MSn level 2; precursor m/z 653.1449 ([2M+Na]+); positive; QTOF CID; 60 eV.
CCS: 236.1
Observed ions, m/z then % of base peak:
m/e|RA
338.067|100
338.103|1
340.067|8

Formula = C16H14ClN3O2
Rdbe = 11
